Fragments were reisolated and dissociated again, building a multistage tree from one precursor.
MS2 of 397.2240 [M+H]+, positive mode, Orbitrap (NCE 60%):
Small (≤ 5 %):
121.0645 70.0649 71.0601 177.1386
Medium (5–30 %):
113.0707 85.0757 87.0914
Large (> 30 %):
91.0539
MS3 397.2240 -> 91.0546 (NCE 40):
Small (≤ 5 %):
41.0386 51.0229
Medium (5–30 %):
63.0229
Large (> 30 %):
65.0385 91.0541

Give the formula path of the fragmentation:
C22H29N4O3+ -(C15H22N4O3)-> C7H7+
Q: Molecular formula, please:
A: C22H28N4O3
Q: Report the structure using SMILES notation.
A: c1(CNC(=O)N2CCN(C(=O)N(C)Cc3ccccc3)CC2)cccc(OC)c1
